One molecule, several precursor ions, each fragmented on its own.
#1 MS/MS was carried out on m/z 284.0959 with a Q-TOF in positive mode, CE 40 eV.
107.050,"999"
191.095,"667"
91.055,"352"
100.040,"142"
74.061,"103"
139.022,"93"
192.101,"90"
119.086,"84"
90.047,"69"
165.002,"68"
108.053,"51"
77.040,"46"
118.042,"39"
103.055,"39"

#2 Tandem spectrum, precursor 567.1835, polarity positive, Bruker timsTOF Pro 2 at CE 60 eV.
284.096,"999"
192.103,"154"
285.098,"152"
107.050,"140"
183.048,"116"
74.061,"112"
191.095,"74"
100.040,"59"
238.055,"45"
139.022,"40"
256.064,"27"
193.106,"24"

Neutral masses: 283.0886 from 284.0959 as [M+H]+, 283.0881 from 567.1835 as [2M+H]+.
Question: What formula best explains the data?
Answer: C13H17NO4S
Question: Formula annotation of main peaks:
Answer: from the [M+H]+ precursor, 191.095 C11H13NO2+, 139.022 C7H7OS+, 100.040 C4H6NO2+, 91.055 C7H7+, 74.061 C3H8NO+
Question: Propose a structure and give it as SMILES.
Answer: CCS(=O)(=O)c1ccc(CC(=O)N2CC(O)C2)cc1
